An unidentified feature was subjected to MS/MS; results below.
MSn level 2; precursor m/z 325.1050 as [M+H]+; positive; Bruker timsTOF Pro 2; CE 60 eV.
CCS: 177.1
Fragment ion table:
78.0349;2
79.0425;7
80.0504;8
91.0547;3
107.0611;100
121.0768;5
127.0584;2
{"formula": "C15H20N2O2S2", "groups": "aniline nitrogen; sulfonamide; pyridine; thiophene", "smiles": "CCN(c1ccncc1)S(=O)(=O)c1ccc(C(C)(C)C)s1"}
